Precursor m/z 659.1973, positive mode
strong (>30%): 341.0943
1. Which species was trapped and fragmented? [2M+Na]+
2. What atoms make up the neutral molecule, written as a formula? C16H18N2O3S
3. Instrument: Bruker timsTOF Pro 2
4. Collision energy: 20 eV
5. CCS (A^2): 252.1
